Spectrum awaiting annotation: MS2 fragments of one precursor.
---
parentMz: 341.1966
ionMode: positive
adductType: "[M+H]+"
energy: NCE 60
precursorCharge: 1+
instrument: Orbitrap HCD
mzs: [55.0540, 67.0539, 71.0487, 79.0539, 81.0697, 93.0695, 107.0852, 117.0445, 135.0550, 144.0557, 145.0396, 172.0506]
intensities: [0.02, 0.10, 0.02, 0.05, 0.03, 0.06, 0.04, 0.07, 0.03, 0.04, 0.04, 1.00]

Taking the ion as [M+H]+, the neutral mass is 341.1966 - 1.0073 = 340.1893 Da.
Candidate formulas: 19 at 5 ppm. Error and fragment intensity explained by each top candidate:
C14H25ClN8 +0.7 ppm, 94%
C19H24N4O2 -1.8 ppm, 100%
C10H26FN8O2P -2.1 ppm, 91%
C11H26ClFN8O -2.6 ppm, 81%
C12H21FN10O +2.8 ppm, 32%
C14H25ClN8 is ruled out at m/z 71.0487, a fragment that C19H24N4O2 explains as C4H7O+.
Fragment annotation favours C19H24N4O2, with a -1.8 ppm error and RDBE of 10.
Interpretation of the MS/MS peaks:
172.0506 C9H6N3O+, loss of C10H19NO
145.0396 C8H5N2O+, loss of C11H20N2O
144.0557 C8H6N3+, loss of C11H19NO2
117.0445 C7H5N2+, loss of C12H20N2O2
107.0852 C8H11+, loss of C11H14N4O2
93.0695 C7H9+, loss of C12H16N4O2
81.0697 C6H9+, loss of C13H16N4O2
79.0539 C6H7+, loss of C13H18N4O2
67.0539 C5H7+, loss of C14H18N4O2
Assign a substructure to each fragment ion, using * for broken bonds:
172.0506 *C(=O)c1cccnc1-n1cccn1
144.0557 *c1cccnc1-n1cccn1
93.0695 *CC1(*)CCCCC1
81.0697 *C1(*)CCCCC1
This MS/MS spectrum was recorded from O=C(NC1CCOC2(CCCCC2)C1)c1cccnc1-n1cccn1, which has the formula C19H24N4O2.
